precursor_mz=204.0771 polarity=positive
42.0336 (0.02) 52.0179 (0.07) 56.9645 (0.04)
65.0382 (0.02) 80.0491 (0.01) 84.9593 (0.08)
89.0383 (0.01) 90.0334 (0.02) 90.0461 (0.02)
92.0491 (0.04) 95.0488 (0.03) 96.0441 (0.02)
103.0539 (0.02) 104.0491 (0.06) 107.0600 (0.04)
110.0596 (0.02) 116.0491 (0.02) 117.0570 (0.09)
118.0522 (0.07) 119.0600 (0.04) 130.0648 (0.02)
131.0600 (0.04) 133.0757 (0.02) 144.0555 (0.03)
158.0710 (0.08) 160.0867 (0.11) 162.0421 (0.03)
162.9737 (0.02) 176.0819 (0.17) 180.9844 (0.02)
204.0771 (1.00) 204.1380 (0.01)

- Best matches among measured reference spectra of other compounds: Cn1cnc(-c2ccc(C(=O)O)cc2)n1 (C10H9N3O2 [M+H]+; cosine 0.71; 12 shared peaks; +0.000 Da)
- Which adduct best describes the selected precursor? [M+H]+
- Top-ranked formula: C10H9N3O2
- Main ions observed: 176.0819 C9H10N3O+; 160.0867 C9H10N3+; 158.0710 C9H8N3+; 52.0179 C3H2N+
- Canonical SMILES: Cn1cc(-c2cncc(C(=O)O)c2)cn1
- Instrument: Orbitrap ID-X
- Collision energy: stepped or merged NCE 20/45/60
